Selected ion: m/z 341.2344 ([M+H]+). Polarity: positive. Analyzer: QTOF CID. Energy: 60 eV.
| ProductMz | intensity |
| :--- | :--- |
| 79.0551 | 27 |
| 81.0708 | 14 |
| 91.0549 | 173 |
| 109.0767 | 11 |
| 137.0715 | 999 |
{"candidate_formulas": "C20H28N4O (+2.4 ppm), C14H30F2N4O3 (-4.3 ppm), C16H34ClFN2O2 (-6.4 ppm), C14H33ClN4O3 (+8.8 ppm); 20 CHNOPSFCl formulas within 10 ppm", "formula": "C20H28N4O", "fragments": "137.0715 C7H9N2O+; 91.0549 C7H7+", "diagnostic_ions": "91.0549 = benzyl/tropylium", "smiles": "Cc1nn(C)c(C)c1C(=O)N(C)C1CCN(Cc2ccccc2)CC1"}
